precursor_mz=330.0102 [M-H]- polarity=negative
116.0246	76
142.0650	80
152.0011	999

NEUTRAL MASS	331.0182
FORMULA	C15H10ClN3O2S
PRECURSOR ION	C15H9ClN3O2S-
FRAGMENTS	152.0011 C6H3ClN3-; 116.0246 C6H2N3-
SMILES	O=C(CSc1nc(=O)n2cc(Cl)ccc2n1)c1ccccc1
INSTRUMENT	Orbitrap ID-X
COLLISION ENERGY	NCE 60
